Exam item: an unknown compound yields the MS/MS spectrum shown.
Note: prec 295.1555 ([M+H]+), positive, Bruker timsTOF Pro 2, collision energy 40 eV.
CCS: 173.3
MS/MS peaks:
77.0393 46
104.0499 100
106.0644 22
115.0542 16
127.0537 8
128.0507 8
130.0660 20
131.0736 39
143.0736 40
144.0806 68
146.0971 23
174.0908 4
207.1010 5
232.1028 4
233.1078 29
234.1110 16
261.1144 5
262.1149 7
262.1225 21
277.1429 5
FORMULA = C17H18N4O
SMILES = CC(Nc1cccc(CO)c1)c1cn(-c2ccccc2)nn1
